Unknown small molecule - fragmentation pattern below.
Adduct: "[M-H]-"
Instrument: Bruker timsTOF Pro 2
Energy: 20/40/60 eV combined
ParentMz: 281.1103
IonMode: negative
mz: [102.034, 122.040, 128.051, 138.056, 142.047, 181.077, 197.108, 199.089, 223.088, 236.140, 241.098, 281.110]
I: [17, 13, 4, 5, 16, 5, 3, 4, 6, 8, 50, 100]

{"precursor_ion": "C14H15F2N2O2-", "fragments": "241.098 C14H13N2O2-; 142.047 C7H6F2N-; 102.034 C7H4N-", "formula": "C14H16F2N2O2", "rdbe": "7", "smiles": "CC1(C(=O)Nc2ccccc2C(F)F)CCNC(=O)C1", "name": "N-[2-(difluoromethyl)phenyl]-4-methyl-2-oxopiperidine-4-carboxamide"}
